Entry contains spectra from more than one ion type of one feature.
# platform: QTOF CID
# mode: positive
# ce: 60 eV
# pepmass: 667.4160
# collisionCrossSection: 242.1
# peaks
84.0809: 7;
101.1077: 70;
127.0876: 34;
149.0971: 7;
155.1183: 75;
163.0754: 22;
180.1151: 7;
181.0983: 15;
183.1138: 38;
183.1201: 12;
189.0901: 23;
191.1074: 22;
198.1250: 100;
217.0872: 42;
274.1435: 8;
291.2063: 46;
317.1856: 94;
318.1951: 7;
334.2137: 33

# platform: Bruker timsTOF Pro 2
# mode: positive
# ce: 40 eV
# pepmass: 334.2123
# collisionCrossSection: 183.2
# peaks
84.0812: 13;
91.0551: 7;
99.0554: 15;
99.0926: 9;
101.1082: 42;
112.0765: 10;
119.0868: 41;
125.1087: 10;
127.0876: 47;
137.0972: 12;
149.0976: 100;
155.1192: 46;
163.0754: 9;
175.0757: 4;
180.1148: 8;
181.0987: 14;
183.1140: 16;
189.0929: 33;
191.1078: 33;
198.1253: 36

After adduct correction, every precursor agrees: 333.2044 from 667.4160 as [2M+H]+; 333.2050 from 334.2123 as [M+H]+.
Composition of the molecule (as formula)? C18H27N3O3. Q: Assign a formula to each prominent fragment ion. from the [M+H]+ precursor, 155.1192 C8H15N2O+; 149.0976 C10H13O+; 127.0876 C6H11N2O+; 119.0868 C9H11+; 101.1082 C5H13N2+. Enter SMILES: Cc1cc(C)c(C)c(OCCC(=O)N2CCCN(C(N)=O)CC2)c1.
